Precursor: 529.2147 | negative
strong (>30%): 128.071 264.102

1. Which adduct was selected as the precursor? [2M-H]-
2. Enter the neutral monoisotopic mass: 265.1114
3. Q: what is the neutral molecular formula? C14H16FNO3
4. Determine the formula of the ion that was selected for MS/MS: C28H31F2N2O6-
5. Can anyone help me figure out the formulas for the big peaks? 128.071 C6H10NO2-
6. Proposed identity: 1-[2-(4-fluorophenyl)acetyl]piperidine-2-carboxylic acid
7. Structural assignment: O=C(O)C1CCCCN1C(=O)Cc1ccc(F)cc1
8. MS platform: Bruker timsTOF Pro 2
9. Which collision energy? 40 eV
10. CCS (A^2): 223.6
